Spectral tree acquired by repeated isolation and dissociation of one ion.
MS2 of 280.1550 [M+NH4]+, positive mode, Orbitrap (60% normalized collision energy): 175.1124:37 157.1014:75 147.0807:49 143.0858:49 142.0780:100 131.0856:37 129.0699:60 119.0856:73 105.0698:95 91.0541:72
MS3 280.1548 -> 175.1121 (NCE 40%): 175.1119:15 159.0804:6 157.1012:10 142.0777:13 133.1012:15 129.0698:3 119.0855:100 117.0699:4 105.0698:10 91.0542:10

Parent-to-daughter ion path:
C15H22NO4+ -(C3H7NO3)-> C12H15O+
formula: C15H18O4
class: Terpene lactones
smiles: C=C1C(=O)OC2C1CCC(C)=C1CCC(=O)OC12C
name: Psilostachyin B
